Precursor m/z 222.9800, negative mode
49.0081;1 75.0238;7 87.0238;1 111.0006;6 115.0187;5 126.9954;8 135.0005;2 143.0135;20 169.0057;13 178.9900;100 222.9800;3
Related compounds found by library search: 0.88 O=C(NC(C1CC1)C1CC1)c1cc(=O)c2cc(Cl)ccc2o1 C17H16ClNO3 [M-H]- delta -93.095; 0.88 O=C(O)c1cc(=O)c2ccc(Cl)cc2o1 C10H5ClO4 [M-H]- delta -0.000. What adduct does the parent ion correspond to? [M-H]-. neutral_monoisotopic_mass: 223.9876. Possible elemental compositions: C9H5O5P (-0.8 ppm), C10H5ClO4 (-1.6 ppm), C6H3F3N2O2S (+2.4 ppm); 10 CHNOPSFCl formulas within 5 ppm. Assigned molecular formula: C10H5ClO4. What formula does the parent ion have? C10H4ClO4-. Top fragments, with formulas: 178.9900 C9H4ClO2-, 143.0135 C9H3O2-, 115.0187 C8H3O-. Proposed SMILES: O=C(O)c1cc(=O)c2cc(Cl)ccc2o1. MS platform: Orbitrap ID-X, MSn scans merged into one pseudo-MS2. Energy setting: NCE 15/20/40/60 merged.
